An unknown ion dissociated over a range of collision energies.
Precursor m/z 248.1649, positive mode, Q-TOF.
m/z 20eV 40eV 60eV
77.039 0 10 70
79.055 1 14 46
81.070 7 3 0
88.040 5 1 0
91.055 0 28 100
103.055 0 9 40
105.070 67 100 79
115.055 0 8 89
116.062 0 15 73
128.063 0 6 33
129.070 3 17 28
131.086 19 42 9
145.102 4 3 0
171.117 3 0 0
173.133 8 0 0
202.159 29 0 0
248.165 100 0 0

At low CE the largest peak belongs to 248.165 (C15H22NO2+); by high CE, 91.055 (C7H7+) is largest.
{"adduct": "[M+H]+", "fragments": "202.159 C14H20N+; 131.086 C10H11+; 129.070 C10H9+; 128.063 C10H8+; 116.062 C9H8+; 115.055 C9H7+; 105.070 C8H9+; 103.055 C8H7+", "formula": "C15H21NO2", "smiles": "Cc1cccc(C2CCCCCN2CC(=O)O)c1"}
